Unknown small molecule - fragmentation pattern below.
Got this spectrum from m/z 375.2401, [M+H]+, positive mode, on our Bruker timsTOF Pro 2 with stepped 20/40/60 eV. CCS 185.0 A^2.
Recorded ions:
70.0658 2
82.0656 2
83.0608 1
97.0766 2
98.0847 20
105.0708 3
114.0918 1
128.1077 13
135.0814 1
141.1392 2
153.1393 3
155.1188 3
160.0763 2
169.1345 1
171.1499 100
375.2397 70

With [M+H]+ as the ion type, we get M = 375.2401 - 1.0073 = 374.2328.
33 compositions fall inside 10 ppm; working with C20H30N4O3 (+2.8 ppm; RDBE 8).
The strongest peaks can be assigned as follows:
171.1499 C9H19N2O+, loss of C11H12N2O2
128.1077 C7H14NO+, loss of C13H17N3O2
98.0847 C5H10N2+, loss of C15H21N2O3
For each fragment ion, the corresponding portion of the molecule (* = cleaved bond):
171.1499 *CN1CCN(C(CC)CO)CC1
98.0847 *CN1CCN(*)CC1
Our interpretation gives 2-[4-({3-[(3,5-dimethylphenoxy)methyl]-1,2,4-oxadiazol-5-yl}methyl)piperazin-1-yl]butan-1-ol (C20H30N4O3): CCC(CO)N1CCN(Cc2nc(COc3cc(C)cc(C)c3)no2)CC1
